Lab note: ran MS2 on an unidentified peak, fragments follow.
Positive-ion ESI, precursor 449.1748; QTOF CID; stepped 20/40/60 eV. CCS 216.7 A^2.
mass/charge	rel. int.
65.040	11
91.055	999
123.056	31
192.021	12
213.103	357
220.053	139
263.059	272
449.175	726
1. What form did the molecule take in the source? [M+H]+
2. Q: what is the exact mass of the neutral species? 448.1666
3. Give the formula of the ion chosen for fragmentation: C25H26ClN4O2+
4. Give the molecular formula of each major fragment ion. 263.059 C13H12ClN2O2+; 220.053 C12H11ClNO+; 123.056 C6H7N2O+; 91.055 C7H7+
5. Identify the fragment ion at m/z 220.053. C12H11ClNO+
6. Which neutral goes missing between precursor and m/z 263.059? C12H14N2
7. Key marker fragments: 91.055 = benzyl/tropylium
8. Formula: C25H25ClN4O2
9. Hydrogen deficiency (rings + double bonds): 15
10. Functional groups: amide, benzene ring, piperidine, pyrazole, aryl chloride
11. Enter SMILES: Cc1nn(Cc2ccccc2)c(C)c1C(=O)N1CCC(c2nc3cc(Cl)ccc3o2)CC1
12. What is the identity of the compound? 2-[1-(1-benzyl-3,5-dimethyl-1H-pyrazole-4-carbonyl)piperidin-4-yl]-5-chloro-1,3-benzoxazole
